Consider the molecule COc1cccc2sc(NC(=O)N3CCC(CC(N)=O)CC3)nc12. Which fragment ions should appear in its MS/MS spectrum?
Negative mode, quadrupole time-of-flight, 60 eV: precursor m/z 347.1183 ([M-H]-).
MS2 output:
weak (below 5%) at m/z 189.013 [C9H5N2OS-],165.012 [C7H5N2OS-],231.060 [C12H11N2OS-],141.103 [C7H13N2O-].
medium (5-30%) at m/z 139.010,138.002,135.987,135.002 [C6H3N2S-],150.002 [C7H4NOS-].
strong (above 30% of base peak) at m/z 190.992 [C8H3N2O2S-],162.997 [C7H3N2OS-],164.005 [C7H4N2OS-].
